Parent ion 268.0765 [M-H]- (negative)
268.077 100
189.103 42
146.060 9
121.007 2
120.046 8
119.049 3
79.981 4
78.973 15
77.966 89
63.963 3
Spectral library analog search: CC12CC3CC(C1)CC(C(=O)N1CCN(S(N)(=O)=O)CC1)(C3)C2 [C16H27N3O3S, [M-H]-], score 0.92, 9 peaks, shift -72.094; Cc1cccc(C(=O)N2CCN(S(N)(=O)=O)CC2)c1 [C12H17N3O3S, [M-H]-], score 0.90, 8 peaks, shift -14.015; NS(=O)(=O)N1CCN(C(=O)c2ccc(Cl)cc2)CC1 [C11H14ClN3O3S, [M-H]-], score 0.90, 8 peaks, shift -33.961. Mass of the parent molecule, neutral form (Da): 269.0834. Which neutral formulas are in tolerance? C19H11NO (-1.1 ppm), C11H15N3O3S (+1.4 ppm), C9H20NO4PS (-4.8 ppm); 27 CHNOPSFCl formulas within 10 ppm. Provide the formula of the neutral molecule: C11H15N3O3S. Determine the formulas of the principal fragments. 189.103 C11H13N2O-; 146.060 C9H8NO-; 120.046 C7H6NO-; 79.981 H2NO2S-; 78.973 HNO2S-; 77.966 NO2S-; 63.963 O2S-. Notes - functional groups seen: amide; sulfonamide; benzene ring; piperazine. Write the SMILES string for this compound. NS(=O)(=O)N1CCN(C(=O)c2ccccc2)CC1. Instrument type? Bruker timsTOF Pro 2. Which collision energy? stepped 20/40/60 eV. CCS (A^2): 164.4.
